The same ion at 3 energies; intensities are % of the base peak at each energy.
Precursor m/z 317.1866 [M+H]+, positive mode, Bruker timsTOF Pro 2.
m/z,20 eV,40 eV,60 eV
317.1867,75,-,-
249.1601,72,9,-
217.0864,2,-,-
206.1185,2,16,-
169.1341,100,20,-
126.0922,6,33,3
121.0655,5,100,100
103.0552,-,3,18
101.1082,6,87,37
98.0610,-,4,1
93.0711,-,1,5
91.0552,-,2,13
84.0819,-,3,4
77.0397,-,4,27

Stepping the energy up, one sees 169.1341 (C9H17N2O+) lose its lead to 121.0655 (C8H9O+).
FRAGMENTS	249.1601 C14H21N2O2+; 206.1185 C12H16NO2+; 169.1341 C9H17N2O+; 126.0922 C7H12NO+; 121.0655 C8H9O+; 103.0552 C8H7+; 101.1082 C5H13N2+; 91.0552 C7H7+
FORMULA	C18H24N2O3
SMILES	N1(C(=O)Cc2ccc(C)c(O)c2)CCCN(C(=O)C2CC2)CC1
NAME	1-(4-cyclopropanecarbonyl-1,4-diazepan-1-yl)-2-(3-hydroxy-4-methylphenyl)ethan-1-one
